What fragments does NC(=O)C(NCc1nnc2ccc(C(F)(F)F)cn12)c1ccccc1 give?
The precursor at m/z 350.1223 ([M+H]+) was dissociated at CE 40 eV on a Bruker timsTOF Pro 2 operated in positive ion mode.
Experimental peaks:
S (> 30 %): [106.066, 188.044 [C7H5F3N3+], 200.044 [C8H5F3N3+]]
M (5–30 %): [134.061 [C8H8NO+], 146.022]
W (≤ 5 %): [79.055, 91.055, 118.066, 141.027, 161.033]
CCS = 175.3
